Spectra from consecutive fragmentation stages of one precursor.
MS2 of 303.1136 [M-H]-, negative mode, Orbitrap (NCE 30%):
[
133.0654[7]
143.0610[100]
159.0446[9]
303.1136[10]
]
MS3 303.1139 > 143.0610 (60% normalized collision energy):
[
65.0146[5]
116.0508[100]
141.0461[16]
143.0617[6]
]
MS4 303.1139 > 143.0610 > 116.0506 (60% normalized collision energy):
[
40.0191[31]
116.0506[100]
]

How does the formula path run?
C19H15N2O2- -(C10H8O2)-> C9H7N2- -(CHN)-> C8H6N-
1. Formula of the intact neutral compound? C19H16N2O2
2. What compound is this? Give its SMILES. O=C(Nc1cnc2ccccc2c1)C1CCOc2ccccc21
